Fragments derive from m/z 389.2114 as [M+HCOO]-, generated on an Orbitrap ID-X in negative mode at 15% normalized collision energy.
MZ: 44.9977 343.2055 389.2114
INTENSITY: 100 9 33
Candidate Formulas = C17H32N2O3S (-0.5 ppm), C15H26F2N6O (-1.2 ppm), C20H28F4 (+1.4 ppm), C17H29F5O (-1.9 ppm), C19H33ClO3 (+4.0 ppm); 12 CHNOPSFCl formulas within 5 ppm
Formula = C17H32N2O3S
Smiles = CCCCC1CCC(CNC(=O)NCC2CCS(=O)(=O)C2)CC1
